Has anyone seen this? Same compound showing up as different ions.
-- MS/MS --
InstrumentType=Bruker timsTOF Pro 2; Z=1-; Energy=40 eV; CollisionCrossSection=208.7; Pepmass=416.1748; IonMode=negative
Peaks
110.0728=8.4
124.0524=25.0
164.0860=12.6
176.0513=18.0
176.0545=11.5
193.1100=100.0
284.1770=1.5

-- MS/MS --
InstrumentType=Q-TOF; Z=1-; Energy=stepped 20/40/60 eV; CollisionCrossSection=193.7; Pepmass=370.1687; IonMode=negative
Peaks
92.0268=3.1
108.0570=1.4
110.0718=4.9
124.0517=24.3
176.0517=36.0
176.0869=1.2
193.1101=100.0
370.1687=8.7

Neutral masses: 371.1766 from 416.1748 as [M+HCOO]-, 371.1760 from 370.1687 as [M-H]-.
1. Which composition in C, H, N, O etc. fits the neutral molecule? C19H22FN5O2
2. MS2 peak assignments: from the [M+HCOO]- precursor, 193.1100 C9H13N4O-, 176.0513 C10H7FNO-, 110.0728 C5H8N3-
3. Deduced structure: COc1ccnc(N2CCN(C(=O)NC3CC3c3cccc(F)c3)CC2)n1
